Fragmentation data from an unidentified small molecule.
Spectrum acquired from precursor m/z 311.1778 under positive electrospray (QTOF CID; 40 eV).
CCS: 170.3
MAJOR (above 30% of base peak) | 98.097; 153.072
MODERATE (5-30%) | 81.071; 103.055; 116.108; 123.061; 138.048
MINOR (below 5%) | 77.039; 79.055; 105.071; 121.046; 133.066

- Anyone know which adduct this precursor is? [M+H]+
- Top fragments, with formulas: 153.072 C9H10FO+; 138.048 C8H7FO+; 123.061 C8H8F+; 116.108 C6H14NO+; 98.097 C6H12N+; 81.071 C6H9+
- Assignment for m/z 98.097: C6H12N+
- What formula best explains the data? C16H23FN2O3
- Please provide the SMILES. COc1cccc(F)c1C(C)NC(=O)NC1CCCCC1O
